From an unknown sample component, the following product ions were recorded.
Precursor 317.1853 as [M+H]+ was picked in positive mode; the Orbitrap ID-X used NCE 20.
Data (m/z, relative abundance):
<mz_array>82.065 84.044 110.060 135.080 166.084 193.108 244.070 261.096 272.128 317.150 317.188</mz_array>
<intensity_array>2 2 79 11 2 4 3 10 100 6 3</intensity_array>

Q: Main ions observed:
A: 272.128 C16H18NO3+; 135.080 C9H11O+; 110.060 C6H8NO+
Q: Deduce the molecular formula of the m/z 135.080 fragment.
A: C9H11O+
Q: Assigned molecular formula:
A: C18H24N2O3
Q: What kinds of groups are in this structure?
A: amide; tertiary amine; benzene ring; furan
Q: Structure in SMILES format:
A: CCOc1ccc(CC(=O)NCC(c2ccco2)N(C)C)cc1
